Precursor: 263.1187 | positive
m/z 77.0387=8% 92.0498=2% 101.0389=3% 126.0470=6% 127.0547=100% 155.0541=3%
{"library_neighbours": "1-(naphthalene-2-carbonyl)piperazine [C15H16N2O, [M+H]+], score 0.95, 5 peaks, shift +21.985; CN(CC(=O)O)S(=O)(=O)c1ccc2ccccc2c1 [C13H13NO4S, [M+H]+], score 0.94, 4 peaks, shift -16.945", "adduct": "[M+H]+", "formula": "C17H14N2O", "precursor_ion": "C17H15N2O+", "fragments": "127.0547 C10H7+, 126.0470 C10H6+, 77.0387 C6H5+", "smiles": "Cc1cccnc1NC(=O)c1ccc2ccccc2c1", "name": "N-(3-methylpyridin-2-yl)naphthalene-2-carboxamide", "instrument": "Bruker timsTOF Pro 2", "collision_energy": "60 eV", "ccs": "160.1"}
